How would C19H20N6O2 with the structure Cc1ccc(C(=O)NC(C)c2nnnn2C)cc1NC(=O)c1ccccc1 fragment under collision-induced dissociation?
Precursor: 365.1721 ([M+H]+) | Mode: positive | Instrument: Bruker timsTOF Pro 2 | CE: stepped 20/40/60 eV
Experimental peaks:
High, > 30 %: 105.034 [C7H5O+] / 238.087 [C15H12NO2+]
Mid, 5–30 %: 77.039 [C6H5+] / 210.092 [C14H12NO+]
Low, ≤ 5 %: 165.070 / 167.075 [C12H9N+] / 182.097 [C13H12N+] / 184.076 / 192.081 [C14H10N+] / 195.068 / 365.172 [C19H21N6O2+]
